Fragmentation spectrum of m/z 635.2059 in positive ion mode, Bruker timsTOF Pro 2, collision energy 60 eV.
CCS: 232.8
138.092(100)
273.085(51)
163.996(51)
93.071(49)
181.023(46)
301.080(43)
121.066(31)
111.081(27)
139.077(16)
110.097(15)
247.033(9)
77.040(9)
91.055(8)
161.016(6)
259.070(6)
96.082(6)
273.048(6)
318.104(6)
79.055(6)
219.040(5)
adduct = [2M+H]+
formula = C13H14F3N3O3
fragments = 273.048 C11H8F3N2O3+; 161.016 C5H3F2N2O2+; 111.081 C7H11O+; 110.097 C7H12N+; 96.082 C6H10N+
smiles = O=C1CCC(NC(=O)c2ncoc2C(F)(F)F)C(C2CC2)N1
name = N-[(2S,3R)-2-cyclopropyl-6-oxopiperidin-3-yl]-5-(trifluoromethyl)-1,3-oxazole-4-carboxamide
